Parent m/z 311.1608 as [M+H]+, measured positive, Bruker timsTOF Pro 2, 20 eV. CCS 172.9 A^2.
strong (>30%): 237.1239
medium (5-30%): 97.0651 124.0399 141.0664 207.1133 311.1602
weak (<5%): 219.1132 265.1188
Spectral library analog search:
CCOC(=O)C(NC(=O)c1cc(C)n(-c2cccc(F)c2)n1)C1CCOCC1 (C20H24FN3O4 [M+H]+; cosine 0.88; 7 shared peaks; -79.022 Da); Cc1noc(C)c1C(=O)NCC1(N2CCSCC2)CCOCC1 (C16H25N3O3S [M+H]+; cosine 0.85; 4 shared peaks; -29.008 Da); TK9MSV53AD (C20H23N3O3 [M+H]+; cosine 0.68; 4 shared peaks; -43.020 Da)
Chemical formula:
C15H22N2O5
What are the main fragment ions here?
237.1239 C12H17N2O3+, 141.0664 C6H9N2O2+, 97.0651 C6H9O+
Equivalents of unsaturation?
6
Molecule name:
ethyl 2-[(2,5-dimethyl-1,3-oxazol-4-yl)formamido]-2-(oxan-4-yl)acetate
Suggested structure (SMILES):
CCOC(=O)C(NC(=O)c1nc(C)oc1C)C1CCOCC1
